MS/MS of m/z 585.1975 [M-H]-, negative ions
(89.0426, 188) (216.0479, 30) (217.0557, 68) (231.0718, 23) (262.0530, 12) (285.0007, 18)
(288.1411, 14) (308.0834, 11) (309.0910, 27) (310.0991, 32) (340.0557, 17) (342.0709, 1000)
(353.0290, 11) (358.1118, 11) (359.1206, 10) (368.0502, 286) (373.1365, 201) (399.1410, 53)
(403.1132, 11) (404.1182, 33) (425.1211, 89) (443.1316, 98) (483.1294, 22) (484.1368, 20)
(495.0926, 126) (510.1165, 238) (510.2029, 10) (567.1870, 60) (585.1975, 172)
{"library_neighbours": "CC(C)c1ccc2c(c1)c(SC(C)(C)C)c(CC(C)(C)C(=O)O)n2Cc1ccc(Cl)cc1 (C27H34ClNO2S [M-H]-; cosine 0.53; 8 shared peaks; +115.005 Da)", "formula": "C34H35ClN2O3S", "name": "Quiflapon", "smiles": "CC(C)(C)Sc1c(CC(C)(C)C(=O)O)n(Cc2ccc(Cl)cc2)c2ccc(OCc3ccc4ccccc4n3)cc12", "instrument": "Orbitrap ID-X", "collision_energy": "30% (normalized)"}
